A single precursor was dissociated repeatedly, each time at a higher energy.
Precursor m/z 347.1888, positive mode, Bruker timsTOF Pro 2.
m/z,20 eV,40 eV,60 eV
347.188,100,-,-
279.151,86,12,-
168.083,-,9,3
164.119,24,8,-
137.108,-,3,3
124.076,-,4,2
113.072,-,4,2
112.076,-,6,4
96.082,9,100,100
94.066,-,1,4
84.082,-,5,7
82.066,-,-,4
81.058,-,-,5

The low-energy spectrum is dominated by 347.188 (C18H24FN4O2+), the high-energy spectrum by 96.082 (C6H10N+).
Identify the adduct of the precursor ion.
[M+H]+
Assign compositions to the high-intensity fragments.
279.151 C15H20FN2O2+, 96.082 C6H10N+
Top-ranked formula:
C18H23FN4O2
Structural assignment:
O=C(CN1CCCC1Cn1cccn1)NCCOc1cccc(F)c1
